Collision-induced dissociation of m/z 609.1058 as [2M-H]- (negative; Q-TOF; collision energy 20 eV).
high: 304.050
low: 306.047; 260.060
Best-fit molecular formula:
C14H12ClN3O3
What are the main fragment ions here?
304.050 C14H11ClN3O3-
Which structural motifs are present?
carboxylic acid; amide; benzene ring; pyrazole; aryl chloride
Translate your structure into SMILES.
O=C(O)c1cc(Cl)cc(NC(=O)c2cc(C3CC3)[nH]n2)c1
